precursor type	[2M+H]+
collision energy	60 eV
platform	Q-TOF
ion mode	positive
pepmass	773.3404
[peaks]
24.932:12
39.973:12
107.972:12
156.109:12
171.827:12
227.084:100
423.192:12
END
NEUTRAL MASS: 386.1664
FORMULA: C21H26N2O3S
FRAGMENTS: 227.084 C10H15N2O2S+
RDBE: 10
SMILES: CC(C)(CC(=O)N(Cc1cccnc1)C1CCS(=O)(=O)C1)c1ccccc1
